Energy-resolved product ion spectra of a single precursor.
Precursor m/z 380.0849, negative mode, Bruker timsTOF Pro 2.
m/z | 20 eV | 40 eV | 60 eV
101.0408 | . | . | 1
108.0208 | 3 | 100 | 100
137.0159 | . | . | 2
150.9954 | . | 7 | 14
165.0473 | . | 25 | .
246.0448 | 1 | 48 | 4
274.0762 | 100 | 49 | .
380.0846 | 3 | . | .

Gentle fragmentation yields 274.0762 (C14H13ClN3O-) as the main ion, while stronger fragmentation makes 108.0208 (C4H2N3O-) the main ion.
Which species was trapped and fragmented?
[M-H]-
Formula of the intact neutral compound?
C17H20ClN3O3S
Top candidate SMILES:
CS(=O)(=O)CCn1ccc(NC(=O)C2(c3cccc(Cl)c3)CCC2)n1
Proposed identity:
1-(3-chlorophenyl)-N-[1-(2-methanesulfonylethyl)-1H-pyrazol-3-yl]cyclobutane-1-carboxamide
